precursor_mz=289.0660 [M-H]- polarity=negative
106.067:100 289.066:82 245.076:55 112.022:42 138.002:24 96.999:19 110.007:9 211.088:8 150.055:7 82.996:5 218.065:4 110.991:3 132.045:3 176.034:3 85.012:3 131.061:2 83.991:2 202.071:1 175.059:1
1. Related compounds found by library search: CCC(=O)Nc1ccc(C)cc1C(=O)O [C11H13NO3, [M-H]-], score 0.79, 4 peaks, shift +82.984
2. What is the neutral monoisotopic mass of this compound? 290.0725
3. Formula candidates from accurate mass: C7H20ClN4O2PS (-0.1 ppm), C14H14N2O3S (+2.6 ppm), C13H19ClO3S (-3.7 ppm); 53 CHNOPSFCl formulas within 10 ppm
4. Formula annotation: C14H14N2O3S
5. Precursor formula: C14H13N2O3S-
6. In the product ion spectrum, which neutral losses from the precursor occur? CO2 (carbon dioxide) to 245.076
7. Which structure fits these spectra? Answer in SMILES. Cc1cc(NC(=O)CCc2cscn2)ccc1C(=O)O
8. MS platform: Bruker timsTOF Pro 2
9. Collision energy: stepped 20/40/60 eV
10. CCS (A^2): 170.5
